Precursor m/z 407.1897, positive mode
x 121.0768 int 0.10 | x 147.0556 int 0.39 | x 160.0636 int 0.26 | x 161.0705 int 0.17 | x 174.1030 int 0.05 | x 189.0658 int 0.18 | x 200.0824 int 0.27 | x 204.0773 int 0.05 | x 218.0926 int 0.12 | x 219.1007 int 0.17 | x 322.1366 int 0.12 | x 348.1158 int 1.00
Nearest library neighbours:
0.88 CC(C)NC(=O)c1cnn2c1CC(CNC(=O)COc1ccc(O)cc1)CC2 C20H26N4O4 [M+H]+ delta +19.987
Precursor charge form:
[M+H]+
Formula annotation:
C20H24F2N4O3
Assign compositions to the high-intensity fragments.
348.1158 C17H16F2N3O3+; 200.0824 C11H10N3O+; 147.0556 C8H7N2O+
Notes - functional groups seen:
amide, benzene ring, pyrazole, aryl fluoride
In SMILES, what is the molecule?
CC(C)NC(=O)c1cnn2c1CC(CNC(=O)COc1ccc(F)cc1F)CC2
MS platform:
Bruker timsTOF Pro 2
Which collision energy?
40 eV
Collision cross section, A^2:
199.4
